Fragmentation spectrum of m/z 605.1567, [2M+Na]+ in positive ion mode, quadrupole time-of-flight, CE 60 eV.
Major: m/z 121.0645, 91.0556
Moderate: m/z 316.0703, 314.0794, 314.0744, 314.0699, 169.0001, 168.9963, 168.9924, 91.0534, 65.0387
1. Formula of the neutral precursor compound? C14H14FN3OS
2. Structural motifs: amide, benzene ring, thiazole, aryl fluoride
3. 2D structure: CCNc1nc(C(=O)N2CCc3c(F)cccc32)cs1
